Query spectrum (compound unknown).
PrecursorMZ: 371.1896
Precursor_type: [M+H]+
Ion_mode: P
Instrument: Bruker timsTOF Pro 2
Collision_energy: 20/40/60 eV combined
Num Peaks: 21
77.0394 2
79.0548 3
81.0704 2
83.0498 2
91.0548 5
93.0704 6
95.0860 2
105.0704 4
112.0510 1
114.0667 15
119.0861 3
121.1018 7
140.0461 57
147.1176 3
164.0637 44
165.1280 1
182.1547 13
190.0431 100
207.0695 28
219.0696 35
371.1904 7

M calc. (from [M+H]+): 371.1896 - 1.0073 = 370.1823 Da
Of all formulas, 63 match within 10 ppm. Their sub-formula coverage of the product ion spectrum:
C19H28ClFN2O2 0.0 ppm, 100%
C12H22N10O4 -0.6 ppm, 100%
C17H24F2N4O3 +1.8 ppm, 100%
C20H23FN4O2 +4.9 ppm, 100%
C10H21F3N10O2 +6.0 ppm, 100%
Fragments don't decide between C17H24F2N4O3 and C12H22N10O4 here. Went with C17H24F2N4O3 (+1.8 ppm, RDBE 7).
Explained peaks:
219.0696 C7H9F2N4O2+, loss of C10H16O
207.0695 C6H9F2N4O2+, loss of C11H16O
190.0431 C6H6F2N3O2+, loss of C11H19NO
182.1547 C11H20NO+, loss of C6H5F2N3O2
164.0637 C5H8F2N3O+, loss of C12H17NO2
114.0667 C4H8N3O+, loss of C13H17F2NO2
105.0704 C8H9+, loss of C9H16F2N4O3
93.0704 C7H9+, loss of C10H16F2N4O3
Candidate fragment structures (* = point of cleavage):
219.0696 *CN(*)C(=O)Nc1cc(OC(F)F)n(C)n1
207.0695 *N(*)C(=O)Nc1cc(OC(F)F)n(C)n1
190.0431 *C(=O)Nc1cc(OC(F)F)n(C)n1
182.1547 *N1CC2(CCC2)C1C1CCOCC1
Record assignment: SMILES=Cn1nc(NC(=O)N2CC3(CCC3)C2C2CCOCC2)cc1OC(F)F; formula=C17H24F2N4O3
